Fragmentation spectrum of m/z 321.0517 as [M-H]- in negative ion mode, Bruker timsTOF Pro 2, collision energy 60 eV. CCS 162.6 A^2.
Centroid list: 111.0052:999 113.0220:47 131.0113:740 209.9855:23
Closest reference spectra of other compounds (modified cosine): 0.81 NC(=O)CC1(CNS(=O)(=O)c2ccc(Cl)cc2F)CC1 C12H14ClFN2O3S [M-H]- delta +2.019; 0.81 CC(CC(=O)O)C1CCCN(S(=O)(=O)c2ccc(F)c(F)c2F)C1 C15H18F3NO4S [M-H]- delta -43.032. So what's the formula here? C12H13F3N2O3S. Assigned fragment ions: 131.0113 C6H2F3-, 111.0052 C6HF2-. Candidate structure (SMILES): O=C1NCCCCC1NS(=O)(=O)c1ccc(F)c(F)c1F.
